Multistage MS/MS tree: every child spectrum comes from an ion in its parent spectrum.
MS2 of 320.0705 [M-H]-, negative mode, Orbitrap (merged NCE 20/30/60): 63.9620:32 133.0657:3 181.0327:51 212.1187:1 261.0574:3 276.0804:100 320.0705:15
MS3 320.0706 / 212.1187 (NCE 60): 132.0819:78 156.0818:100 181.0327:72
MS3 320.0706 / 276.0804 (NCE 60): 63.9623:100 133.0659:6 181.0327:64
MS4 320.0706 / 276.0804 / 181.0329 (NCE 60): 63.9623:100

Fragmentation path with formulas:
C14H14N3O4S-, minus CO2 gives C13H14N3O2S-, minus C4H5N3 gives C9H9O2S-
1. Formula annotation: C14H15N3O4S
2. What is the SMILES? Cn1ncc(NS(=O)(=O)c2ccc3c(c2)CCC3)c1C(=O)O
